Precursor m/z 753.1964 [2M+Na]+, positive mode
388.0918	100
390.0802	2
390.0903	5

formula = C14H18F3N3O3S
instrument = Bruker timsTOF Pro 2
collision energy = 20 eV
ccs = 247.4
